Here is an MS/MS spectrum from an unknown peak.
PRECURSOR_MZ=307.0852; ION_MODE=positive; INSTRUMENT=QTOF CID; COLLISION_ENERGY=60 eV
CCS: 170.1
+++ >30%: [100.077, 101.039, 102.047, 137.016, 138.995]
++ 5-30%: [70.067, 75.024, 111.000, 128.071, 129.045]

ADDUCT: [M+H]+
FORMULA: C15H15ClN2O3
SMILES: C1CC(C(=O)O)N(Cc2ncc(-c3ccccc3Cl)o2)C1
